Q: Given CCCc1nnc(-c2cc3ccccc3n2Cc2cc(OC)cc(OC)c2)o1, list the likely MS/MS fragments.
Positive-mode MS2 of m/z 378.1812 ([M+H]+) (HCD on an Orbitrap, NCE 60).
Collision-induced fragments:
67.0538:2.0 77.0383:2.9[C6H5+] 91.0539:27.1[C7H7+] 93.0696:3.1[C7H9+] 95.0488:13.0[C6H7O+] 105.0445:5.7 108.0567:5.5 109.0644:2.0[C7H9O+] 121.0646:18.3[C8H9O+] 123.0802:3.0[C8H11O+] 136.0516:2.6 144.0443:9.1 151.0752:100.0[C9H11O2+] 171.0554:2.5
